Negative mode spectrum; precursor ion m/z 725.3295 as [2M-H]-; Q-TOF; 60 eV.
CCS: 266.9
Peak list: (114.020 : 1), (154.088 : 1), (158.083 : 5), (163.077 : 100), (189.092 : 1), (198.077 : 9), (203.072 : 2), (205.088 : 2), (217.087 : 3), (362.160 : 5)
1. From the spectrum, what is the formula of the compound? C19H25NO6
2. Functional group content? carboxylic acid; amide; benzene ring
3. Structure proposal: CC1(C)Cc2cccc(OCC(=O)N(CC(=O)O)C3CCOCC3)c2O1
